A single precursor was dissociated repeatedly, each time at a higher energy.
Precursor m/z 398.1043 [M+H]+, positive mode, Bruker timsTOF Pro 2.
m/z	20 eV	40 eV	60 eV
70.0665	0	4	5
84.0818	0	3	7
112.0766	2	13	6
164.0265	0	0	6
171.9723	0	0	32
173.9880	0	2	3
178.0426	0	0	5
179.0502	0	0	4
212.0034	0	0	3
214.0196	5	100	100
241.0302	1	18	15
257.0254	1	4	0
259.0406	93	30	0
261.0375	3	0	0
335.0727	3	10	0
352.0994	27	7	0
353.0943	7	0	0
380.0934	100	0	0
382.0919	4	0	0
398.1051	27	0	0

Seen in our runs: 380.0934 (C18H20Cl2N3O2+) tops the low-energy scan, 214.0196 (C10H10Cl2N+) tops the high-energy scan.
formula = C18H21Cl2N3O3
smiles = O=C1CCCCC(C(=O)NC2CCCN(c3ccc(Cl)cc3Cl)C2=O)N1
name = N-[1-(2,4-dichlorophenyl)-2-oxopiperidin-3-yl]-7-oxoazepane-2-carboxamide
